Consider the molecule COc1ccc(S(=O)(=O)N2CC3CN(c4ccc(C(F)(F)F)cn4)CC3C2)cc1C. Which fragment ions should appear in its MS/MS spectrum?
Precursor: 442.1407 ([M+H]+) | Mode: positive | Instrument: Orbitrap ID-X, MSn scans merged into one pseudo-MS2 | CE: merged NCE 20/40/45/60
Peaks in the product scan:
442.1402   87 C20H23F3N3O3S+, 185.0267   34 C8H9O3S+, 149.0708   35, 139.0753   31, 137.0595   33, 124.0517   16, 109.0646   19 C7H9O+, 107.0490   11 C7H7O+, 106.0411   10, 105.0333   10 C7H5O+, 94.0412   14, 91.0541   100 C7H7+, 78.0463   18, 77.0384   12 C6H5+, 66.0463   22, 65.0385   48 C5H5+
